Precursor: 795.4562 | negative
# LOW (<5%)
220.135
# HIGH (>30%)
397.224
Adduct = [2M-H]-
Neutral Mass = 398.2318
Formula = C22H30N4O3
Fragments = 397.224 C22H29N4O3-, 220.135 C13H18NO2-
Smiles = Cn1nc(C2CCC2)cc1NC(=O)N(Cc1cccc(O)c1)C1CCC(O)CC1
Name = 3-(3-cyclobutyl-1-methyl-1H-pyrazol-5-yl)-1-(4-hydroxycyclohexyl)-1-[(3-hydroxyphenyl)methyl]urea
Instrument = Bruker timsTOF Pro 2
Collision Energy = 40 eV
Ccs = 282.0
